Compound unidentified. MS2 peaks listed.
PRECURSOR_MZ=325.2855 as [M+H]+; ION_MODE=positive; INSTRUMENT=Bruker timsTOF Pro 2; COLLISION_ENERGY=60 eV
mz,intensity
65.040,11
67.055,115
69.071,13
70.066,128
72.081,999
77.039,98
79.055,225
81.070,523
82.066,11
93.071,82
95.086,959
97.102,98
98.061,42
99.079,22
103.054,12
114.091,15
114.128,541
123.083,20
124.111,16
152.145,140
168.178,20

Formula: C19H36N2O2
Smiles: CC1CC(C)CN(C(C)(C)CNC(=O)CC2(O)CCCCC2)C1
